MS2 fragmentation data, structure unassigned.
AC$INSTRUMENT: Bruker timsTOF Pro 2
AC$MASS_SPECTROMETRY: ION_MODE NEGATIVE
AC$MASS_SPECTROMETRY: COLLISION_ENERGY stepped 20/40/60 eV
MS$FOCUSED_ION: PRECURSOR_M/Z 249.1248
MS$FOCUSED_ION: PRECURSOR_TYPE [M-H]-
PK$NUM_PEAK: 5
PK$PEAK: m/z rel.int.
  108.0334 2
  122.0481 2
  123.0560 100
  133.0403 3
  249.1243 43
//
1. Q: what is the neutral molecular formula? C13H18N2O3
2. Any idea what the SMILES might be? Cc1ccc(NC(=O)C(C)(O)C2CCC2)c(O)n1
3. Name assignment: 2-cyclobutyl-2-hydroxy-N-(2-hydroxy-6-methylpyridin-3-yl)propanamide
